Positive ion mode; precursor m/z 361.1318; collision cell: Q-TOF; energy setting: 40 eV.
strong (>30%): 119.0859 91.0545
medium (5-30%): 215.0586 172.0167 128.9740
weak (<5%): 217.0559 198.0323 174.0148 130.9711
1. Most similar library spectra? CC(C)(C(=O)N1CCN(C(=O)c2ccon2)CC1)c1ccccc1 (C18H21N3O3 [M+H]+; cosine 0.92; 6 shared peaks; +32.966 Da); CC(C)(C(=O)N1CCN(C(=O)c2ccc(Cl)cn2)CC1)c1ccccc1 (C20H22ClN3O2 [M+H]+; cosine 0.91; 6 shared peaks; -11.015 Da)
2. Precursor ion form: [M+H]+
3. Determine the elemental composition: C19H21ClN2O3
4. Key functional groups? amide, benzene ring, piperazine, furan, aryl chloride
5. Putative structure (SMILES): CC(C)(C(=O)N1CCN(C(=O)c2ccc(Cl)o2)CC1)c1ccccc1
